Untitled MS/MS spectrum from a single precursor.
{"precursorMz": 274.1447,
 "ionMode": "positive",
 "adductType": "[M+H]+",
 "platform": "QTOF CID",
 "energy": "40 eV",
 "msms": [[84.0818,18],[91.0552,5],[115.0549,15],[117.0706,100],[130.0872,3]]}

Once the [M+H]+ adduct is accounted for, M = 274.1447 - 1.0073 = 273.1374 Da.
15 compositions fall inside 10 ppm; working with C16H19NO3 (+3.4 ppm; RDBE 8).
What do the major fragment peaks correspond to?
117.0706 C9H9+, loss of C7H11NO3
115.0549 C9H7+, loss of C7H13NO3
91.0552 C7H7+, loss of C9H13NO3; benzyl/tropylium
84.0818 C5H10N+, loss of C11H10O3
Pieces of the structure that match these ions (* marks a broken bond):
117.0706 *C1CCc2ccccc21
115.0549 *C1CCc2ccccc21
91.0552 *Cc1ccccc1*
84.0818 *NC1(*)CCCC1
On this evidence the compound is 1-(2,3-dihydro-1H-indene-1-amido)cyclopentane-1-carboxylic acid (C16H19NO3), SMILES c1ccc2c(c1)CCC2C(=O)NC1(C(=O)O)CCCC1.
